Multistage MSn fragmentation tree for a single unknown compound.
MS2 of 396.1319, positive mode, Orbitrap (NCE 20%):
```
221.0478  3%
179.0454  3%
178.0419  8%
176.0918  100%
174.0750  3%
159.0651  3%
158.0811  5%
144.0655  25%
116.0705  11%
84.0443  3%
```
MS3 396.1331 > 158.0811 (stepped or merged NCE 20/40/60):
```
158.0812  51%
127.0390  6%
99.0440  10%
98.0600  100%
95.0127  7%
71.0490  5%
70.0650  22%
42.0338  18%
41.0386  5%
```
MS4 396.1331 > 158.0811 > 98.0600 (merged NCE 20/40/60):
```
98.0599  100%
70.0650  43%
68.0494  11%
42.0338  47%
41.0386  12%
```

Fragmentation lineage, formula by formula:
C18H23ClN3O5+ -(C11H11ClN2O2)-> C7H12NO3+ -(C2H4O2)-> C5H8NO+
Adduct: [M+H]+
Formula: C18H22ClN3O5
Smiles: O=C(CCC(NC(=O)NCCc1c[nH]c2ccc(Cl)cc12)C(=O)OC)OC
